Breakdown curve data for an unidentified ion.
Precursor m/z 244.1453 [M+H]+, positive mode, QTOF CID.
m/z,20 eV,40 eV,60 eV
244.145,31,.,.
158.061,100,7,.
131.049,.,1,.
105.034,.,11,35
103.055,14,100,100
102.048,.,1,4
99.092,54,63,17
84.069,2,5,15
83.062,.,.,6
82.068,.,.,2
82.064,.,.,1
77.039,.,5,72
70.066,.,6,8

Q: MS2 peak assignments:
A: 158.061 C10H8NO+; 99.092 C5H11N2+; 84.069 C4H8N2+; 77.039 C6H5+
Q: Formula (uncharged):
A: C14H17N3O
Q: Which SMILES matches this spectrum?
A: c1ccc(-c2cnc(CN3CCNCC3)o2)cc1
Q: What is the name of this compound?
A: 1-[(5-phenyl-1,3-oxazol-2-yl)methyl]piperazine
